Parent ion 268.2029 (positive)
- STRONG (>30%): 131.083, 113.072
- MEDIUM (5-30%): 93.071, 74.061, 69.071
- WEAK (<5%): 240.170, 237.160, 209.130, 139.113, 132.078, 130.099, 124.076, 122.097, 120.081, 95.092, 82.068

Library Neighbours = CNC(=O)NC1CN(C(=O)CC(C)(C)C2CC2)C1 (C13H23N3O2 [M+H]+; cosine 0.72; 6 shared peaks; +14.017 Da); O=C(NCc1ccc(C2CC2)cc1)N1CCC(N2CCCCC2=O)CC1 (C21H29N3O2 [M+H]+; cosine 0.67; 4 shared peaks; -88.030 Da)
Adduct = [M+H]+
Neutral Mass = 267.1947
Candidate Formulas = C11H26FN3O3 (-0.7 ppm), C7H25N9S (+1.0 ppm), C14H25N3O2 (+3.5 ppm), C9H26ClN7 (+6.7 ppm); 5 CHNOPSFCl formulas within 10 ppm
Formula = C14H25N3O2
Fragments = 209.130 C11H17N2O2+; 130.099 C5H12N3O+; 113.072 C5H9N2O+; 93.071 C7H9+; 69.071 C5H9+
Smiles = C1CCC1(CC(C)C)C(=O)N1CC(NC(=O)NC)C1
Instrument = Bruker timsTOF Pro 2
Collision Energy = 40 eV
Ccs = 166.3
